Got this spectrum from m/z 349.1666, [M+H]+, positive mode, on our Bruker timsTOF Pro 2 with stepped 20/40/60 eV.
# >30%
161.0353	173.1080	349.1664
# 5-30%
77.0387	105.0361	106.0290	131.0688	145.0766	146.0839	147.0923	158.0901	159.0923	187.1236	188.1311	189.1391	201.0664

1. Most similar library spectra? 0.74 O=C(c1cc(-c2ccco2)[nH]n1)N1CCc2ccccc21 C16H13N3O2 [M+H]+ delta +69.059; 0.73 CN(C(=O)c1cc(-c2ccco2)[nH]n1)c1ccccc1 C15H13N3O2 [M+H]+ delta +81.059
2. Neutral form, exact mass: 348.1586
3. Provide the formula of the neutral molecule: C20H20N4O2
4. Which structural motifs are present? amide; aniline nitrogen; benzene ring; furan; pyrazole
5. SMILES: Cc1cccc2c1N(C1CC1)CCN2C(=O)c1cc(-c2ccco2)[nH]n1
